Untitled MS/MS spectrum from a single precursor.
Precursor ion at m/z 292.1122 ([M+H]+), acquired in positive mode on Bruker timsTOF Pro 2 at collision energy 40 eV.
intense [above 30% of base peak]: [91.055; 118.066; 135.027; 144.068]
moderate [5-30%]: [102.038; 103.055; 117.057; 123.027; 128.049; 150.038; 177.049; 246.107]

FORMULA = C14H17N3O2S
GROUPS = carboxylic acid; benzene ring
SMILES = CC(C)c1nsc(NC(Cc2ccccc2)C(=O)O)n1
